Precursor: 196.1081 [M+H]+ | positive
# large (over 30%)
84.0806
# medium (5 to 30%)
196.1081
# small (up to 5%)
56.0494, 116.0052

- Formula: C9H13N3O2
- For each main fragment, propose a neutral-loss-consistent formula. 84.0806 C5H10N+
- Structure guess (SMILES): C(=O)(O)c1ccn(C2CCCNC2)n1
- MS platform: Orbitrap ID-X
- Which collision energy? NCE 20
